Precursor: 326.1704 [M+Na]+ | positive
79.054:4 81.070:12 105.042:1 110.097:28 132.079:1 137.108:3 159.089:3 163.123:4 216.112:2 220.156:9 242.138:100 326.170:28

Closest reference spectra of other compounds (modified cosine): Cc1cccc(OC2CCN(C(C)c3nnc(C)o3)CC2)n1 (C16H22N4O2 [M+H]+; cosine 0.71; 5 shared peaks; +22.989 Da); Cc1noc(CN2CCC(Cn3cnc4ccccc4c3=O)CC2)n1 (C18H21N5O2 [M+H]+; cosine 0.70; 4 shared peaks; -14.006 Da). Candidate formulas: C14H21N7O (+1.4 ppm), C14H29N3S2 (+2.9 ppm), C12H26N5O2P (-4.1 ppm), C13H26ClN5O (-4.6 ppm); 15 CHNOPSFCl formulas within 10 ppm. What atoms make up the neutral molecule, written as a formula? C14H21N7O. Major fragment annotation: 242.138 C11H17N5Na+; 110.097 C7H12N+; 81.070 C6H9+. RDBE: 8. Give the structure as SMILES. Cc1nc(C2(NCc3nnnn3C3CC3)CCCCC2)no1. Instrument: Bruker timsTOF Pro 2. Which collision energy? 20/40/60 eV combined. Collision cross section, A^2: 179.3.
